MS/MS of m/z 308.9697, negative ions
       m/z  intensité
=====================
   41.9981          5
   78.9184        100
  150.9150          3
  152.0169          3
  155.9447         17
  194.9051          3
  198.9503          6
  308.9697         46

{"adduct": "[M-H]-", "formula": "C12H11BrN2OS", "fragments": "198.9503 C6H4BrN2O-, 155.9447 C5H3BrN-, 152.0169 C7H6NOS-, 78.9184 Br-, 41.9981 CNO-", "smiles": "O=C(NCCc1cccs1)c1cncc(Br)c1", "name": "5-bromo-N-[2-(2-thienyl)ethyl]nicotinamide", "instrument": "Orbitrap ID-X", "collision_energy": "stepped or merged NCE 20/30/60"}
